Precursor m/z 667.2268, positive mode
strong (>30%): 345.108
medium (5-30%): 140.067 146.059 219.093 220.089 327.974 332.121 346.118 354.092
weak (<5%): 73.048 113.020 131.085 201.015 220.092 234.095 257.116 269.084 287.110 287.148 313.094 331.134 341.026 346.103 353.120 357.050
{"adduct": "[2M+Na]+", "formula": "C16H14N6O2", "rdbe": "13", "smiles": "CCc1nc(Cn2cnc3c(cnn3-c3ccccc3)c2=O)no1", "instrument": "Bruker timsTOF Pro 2", "collision_energy": "60 eV", "ccs": "241.9"}
